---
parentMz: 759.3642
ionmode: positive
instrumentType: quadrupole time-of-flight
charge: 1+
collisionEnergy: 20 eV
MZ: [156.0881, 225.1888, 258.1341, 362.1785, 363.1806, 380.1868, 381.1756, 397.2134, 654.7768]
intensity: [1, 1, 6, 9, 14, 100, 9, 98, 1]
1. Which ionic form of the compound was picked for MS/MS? [2M+H]+
2. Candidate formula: C23H25NO4
3. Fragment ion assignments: 380.1868 C23H26NO4+
4. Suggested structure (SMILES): O=C(Nc1cccc(COCCc2ccccc2)c1)C1CC2(C1)CC2C(=O)O
